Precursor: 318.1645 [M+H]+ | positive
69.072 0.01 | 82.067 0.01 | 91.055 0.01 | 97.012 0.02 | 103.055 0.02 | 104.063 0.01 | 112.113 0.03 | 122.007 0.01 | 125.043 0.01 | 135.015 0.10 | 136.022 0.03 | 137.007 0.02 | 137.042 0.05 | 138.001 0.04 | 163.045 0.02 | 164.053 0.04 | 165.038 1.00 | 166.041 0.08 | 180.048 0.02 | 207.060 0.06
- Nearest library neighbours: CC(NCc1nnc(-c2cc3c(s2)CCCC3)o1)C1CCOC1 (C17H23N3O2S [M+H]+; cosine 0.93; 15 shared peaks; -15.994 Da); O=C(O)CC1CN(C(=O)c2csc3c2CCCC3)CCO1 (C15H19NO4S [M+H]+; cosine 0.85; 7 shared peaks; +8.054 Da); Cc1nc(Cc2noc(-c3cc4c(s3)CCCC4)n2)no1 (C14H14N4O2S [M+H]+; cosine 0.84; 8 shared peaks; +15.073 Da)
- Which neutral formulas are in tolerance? C8H24ClN7O4 (-1.9 ppm), C17H23N3OS (+3.3 ppm), C19H21F2NO (-6.0 ppm), C11H23ClF3N5 (-6.9 ppm); 31 CHNOPSFCl formulas within 10 ppm
- Composition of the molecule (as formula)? C17H23N3OS
- Give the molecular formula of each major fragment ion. 207.060 C10H11N2OS+; 137.042 C8H9S+
- Structural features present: tertiary amine, thiophene
- Tentative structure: CC(C1CC1)N(C)Cc1nnc(-c2cc3c(s2)CCCC3)o1
- Instrument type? Bruker timsTOF Pro 2
- Collision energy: 60 eV
- CCS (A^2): 186.6
